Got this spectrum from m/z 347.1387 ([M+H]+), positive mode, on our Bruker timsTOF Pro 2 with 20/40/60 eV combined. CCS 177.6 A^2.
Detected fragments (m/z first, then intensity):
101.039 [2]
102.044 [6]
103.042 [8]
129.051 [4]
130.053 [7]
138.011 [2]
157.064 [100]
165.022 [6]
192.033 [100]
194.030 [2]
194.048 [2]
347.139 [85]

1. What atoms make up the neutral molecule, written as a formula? C16H19ClN6O
2. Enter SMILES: CN1C(=O)NC2CN(Cc3ccc(Cl)cc3-n3cncn3)CCC21
